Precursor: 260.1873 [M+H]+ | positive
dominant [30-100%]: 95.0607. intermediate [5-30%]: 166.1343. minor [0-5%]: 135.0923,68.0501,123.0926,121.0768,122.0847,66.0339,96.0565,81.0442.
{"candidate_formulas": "C14H21N5 (+1.3 ppm), C11H22FN5O (-3.1 ppm), C13H26ClN3 (-5.8 ppm); 4 CHNOPSFCl formulas within 10 ppm", "formula": "C14H21N5", "precursor_ion": "C14H22N5+", "smiles": "Cc1n[nH]cc1CN(C)CC1CCc2nccn2C1", "instrument": "Bruker timsTOF Pro 2", "collision_energy": "40 eV", "ccs": "156.7"}
